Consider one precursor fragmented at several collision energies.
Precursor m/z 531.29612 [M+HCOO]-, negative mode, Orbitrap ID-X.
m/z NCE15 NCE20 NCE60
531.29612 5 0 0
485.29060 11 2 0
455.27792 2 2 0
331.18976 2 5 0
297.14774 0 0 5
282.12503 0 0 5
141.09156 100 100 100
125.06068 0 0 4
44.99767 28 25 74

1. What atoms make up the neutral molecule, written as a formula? C29H42O6
2. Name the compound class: Pregnane steroids
3. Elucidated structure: CC12CCC(=O)C=C1CCC1C2C(O)CC2(C)C1CCC2(O)C(=O)COC(=O)CCC1CCCC1
4. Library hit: Hydrocortisone cypionate
